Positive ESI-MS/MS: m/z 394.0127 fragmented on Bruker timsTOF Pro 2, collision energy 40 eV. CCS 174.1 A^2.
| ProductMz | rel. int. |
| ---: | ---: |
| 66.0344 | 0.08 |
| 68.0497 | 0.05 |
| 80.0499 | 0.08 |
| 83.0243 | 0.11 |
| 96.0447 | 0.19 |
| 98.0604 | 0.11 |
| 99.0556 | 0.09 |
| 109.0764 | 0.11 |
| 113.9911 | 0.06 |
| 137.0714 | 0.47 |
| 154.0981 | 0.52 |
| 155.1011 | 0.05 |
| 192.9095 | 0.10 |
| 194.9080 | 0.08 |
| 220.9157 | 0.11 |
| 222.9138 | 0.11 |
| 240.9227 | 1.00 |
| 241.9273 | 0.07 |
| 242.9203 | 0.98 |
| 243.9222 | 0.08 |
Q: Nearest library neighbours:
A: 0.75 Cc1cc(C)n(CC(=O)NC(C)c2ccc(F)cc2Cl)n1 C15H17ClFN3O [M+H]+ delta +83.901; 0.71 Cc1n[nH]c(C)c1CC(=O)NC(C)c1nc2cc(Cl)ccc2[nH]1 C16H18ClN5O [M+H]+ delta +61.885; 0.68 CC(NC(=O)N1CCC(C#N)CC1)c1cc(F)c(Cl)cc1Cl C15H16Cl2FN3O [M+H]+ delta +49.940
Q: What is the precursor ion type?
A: [M+H]+
Q: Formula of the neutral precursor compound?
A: C12H11BrF3N5O2
Q: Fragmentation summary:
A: 240.9227 C5HBrF3N2O+, 220.9157 C5BrF2N2O+, 154.0981 C7H12N3O+, 137.0714 C7H9N2O+, 109.0764 C6H9N2+, 98.0604 C5H8NO+, 96.0447 C5H6NO+, 83.0243 C3H3N2O+
Q: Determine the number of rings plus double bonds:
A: 8
Q: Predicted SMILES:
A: Cc1noc(CC2(NC(=O)c3n[nH]c(C(F)(F)F)c3Br)CC2)n1
Q: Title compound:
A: 4-bromo-N-{1-[(3-methyl-1,2,4-oxadiazol-5-yl)methyl]cyclopropyl}-5-(trifluoromethyl)-1H-pyrazole-3-carboxamide
